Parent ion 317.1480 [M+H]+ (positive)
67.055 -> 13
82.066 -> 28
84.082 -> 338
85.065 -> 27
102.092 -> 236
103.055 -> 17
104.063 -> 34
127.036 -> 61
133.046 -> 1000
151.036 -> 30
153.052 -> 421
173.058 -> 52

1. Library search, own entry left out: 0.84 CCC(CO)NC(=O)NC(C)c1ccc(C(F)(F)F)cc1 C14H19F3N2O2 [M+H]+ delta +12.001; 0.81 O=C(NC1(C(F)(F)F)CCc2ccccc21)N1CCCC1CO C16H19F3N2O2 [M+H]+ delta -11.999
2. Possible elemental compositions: C8H19F3N8S (+0.6 ppm), C15H19F3N2O2 (+2.7 ppm), C18H18F2N2O (+6.3 ppm); 42 CHNOPSFCl formulas within 10 ppm
3. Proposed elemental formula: C15H19F3N2O2
4. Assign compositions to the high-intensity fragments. 173.058 C9H8F3+, 102.092 C5H12NO+, 84.082 C5H10N+
5. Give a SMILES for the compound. CC(NC(=O)N1CCCC1CO)c1ccc(C(F)(F)F)cc1
6. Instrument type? Bruker timsTOF Pro 2
7. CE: 60 eV
8. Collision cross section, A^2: 174.7
